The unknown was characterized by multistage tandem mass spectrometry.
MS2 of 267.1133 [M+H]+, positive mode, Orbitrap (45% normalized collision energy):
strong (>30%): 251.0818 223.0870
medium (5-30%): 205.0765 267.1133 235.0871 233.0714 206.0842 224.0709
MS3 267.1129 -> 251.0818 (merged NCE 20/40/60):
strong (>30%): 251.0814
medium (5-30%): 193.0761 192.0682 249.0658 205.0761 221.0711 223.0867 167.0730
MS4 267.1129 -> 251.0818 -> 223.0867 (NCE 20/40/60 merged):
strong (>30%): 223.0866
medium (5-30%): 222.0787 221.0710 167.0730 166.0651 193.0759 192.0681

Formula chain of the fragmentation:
C16H15N2O2+ -(CH4)-> C15H11N2O2+ -(CO)-> C14H11N2O+
Question: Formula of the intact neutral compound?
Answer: C16H14N2O2
Question: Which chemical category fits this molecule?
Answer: Benzenoids > Benzene and substituted derivatives
Question: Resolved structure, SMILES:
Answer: COc1ccc(C=C(C#N)c2cccnc2)cc1OC
